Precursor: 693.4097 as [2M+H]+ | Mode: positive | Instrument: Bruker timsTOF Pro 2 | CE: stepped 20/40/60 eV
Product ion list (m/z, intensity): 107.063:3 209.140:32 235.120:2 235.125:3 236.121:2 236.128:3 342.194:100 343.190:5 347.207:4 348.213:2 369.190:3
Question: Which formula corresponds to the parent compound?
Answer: C18H26N4O3
Question: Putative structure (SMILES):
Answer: O=C(Nc1cnccc1CO)C1CCCN(C(=O)NC2CCCC2)C1
Question: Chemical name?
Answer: N1-cyclopentyl-N3-[4-(hydroxymethyl)pyridin-3-yl]piperidine-1,3-dicarboxamide
